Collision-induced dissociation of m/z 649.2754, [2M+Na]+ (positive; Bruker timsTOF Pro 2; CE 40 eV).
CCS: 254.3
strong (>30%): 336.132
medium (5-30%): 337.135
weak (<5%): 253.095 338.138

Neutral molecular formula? C17H19N3O3. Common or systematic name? N-(1-benzoylpiperidin-3-yl)-5-methyl-1,2-oxazole-3-carboxamide. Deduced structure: C1CCN(C(=O)c2ccccc2)CC1NC(=O)c1cc(C)on1.
